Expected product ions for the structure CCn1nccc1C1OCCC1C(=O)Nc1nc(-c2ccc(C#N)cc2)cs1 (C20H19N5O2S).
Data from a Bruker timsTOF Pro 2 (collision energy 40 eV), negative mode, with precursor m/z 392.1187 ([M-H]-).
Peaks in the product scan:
strong (>30%): 233.104 200.028 [C10H6N3S-] 392.118 [C20H18N5O2S-]
medium (5-30%): 199.021
weak (<5%): 365.107 [C19H17N4O2S-] 71.990 166.041 141.046 173.018 [C9H5N2S-] 158.007 [C9H4NS-] 198.012 [C10H4N3S-]
